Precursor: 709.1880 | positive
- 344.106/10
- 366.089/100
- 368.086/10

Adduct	[2M+Na]+
Formula	C17H17N3O3S
Instrument	Bruker timsTOF Pro 2
Collision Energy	40 eV
Ccs	261.7
